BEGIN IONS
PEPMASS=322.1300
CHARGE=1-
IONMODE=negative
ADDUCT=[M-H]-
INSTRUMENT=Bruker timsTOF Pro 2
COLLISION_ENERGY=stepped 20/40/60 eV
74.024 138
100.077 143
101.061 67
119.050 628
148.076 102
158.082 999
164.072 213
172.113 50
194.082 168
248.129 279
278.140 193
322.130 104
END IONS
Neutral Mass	323.1369
Formula	C16H21NO6
Precursor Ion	C16H20NO6-
Fragments	248.129 C14H18NO3-, 158.082 C7H12NO3-, 119.050 C8H7O-
Smiles	COc1ccc(CNC(=O)COCC2CCCO2)cc1C(=O)O
